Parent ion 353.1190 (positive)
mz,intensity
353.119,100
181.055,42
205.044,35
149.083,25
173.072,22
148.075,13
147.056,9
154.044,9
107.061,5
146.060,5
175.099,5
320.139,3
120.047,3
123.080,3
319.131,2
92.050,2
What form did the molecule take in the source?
[M+H]+
What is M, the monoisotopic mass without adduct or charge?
352.1106
Assigned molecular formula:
C17H16N6OS
Product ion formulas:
205.044 C10H9N2OS+, 181.055 C7H9N4S+, 173.072 C10H9N2O+, 149.083 C7H9N4+, 147.056 C8H7N2O+
Structure, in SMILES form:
c1c(C)nc2nc(SC(C)c3nc4ccccc4c(=O)[nH]3)nn2c1C
Instrument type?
Bruker timsTOF Pro 2
CE:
stepped 20/40/60 eV
Collision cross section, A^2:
182.4
